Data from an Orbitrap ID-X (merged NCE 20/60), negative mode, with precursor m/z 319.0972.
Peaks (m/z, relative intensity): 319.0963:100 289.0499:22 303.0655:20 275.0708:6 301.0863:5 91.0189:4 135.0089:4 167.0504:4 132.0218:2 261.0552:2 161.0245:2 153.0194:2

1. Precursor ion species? [M-H]-
2. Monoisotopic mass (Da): 320.1049
3. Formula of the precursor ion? C20H15O4-
4. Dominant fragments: 303.0655 C19H11O4-; 289.0499 C18H9O4-; 275.0708 C18H11O3-
5. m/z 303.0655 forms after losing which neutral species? CH4
6. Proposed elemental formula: C20H16O4
7. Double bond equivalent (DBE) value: 13
8. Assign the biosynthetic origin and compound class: Shikimates and Phenylpropanoids; Isoflavonoids
9. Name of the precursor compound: Corylin
10. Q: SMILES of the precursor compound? CC1(C)C=Cc2cc(-c3coc4cc(O)ccc4c3=O)ccc2O1
